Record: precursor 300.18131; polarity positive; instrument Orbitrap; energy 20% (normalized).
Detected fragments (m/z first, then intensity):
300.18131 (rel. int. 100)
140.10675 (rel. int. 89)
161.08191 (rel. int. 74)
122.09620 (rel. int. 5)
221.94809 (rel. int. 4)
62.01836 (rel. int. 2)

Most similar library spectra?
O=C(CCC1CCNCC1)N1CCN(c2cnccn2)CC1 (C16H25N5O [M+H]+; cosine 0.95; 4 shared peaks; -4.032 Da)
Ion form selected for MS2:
[M+H]+
Which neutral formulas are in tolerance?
C16H21N5O (-1.9 ppm), C11H21F4N5 (+2.4 ppm), C8H23ClFN9 (-2.9 ppm), C13H27F2NO2S (+3.3 ppm); 8 CHNOPSFCl formulas within 5 ppm
Molecular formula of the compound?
C16H21N5O
Precursor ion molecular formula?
C16H22N5O+
Key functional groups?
amide, secondary amine, benzene ring, piperidine
Molecular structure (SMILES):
O=C(CCC1CCNCC1)Nc1ccc(-c2ncn[nH]2)cc1
Library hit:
3-(piperidin-4-yl)-N-[4-(4H-1,2,4-triazol-3-yl)phenyl]propanamide
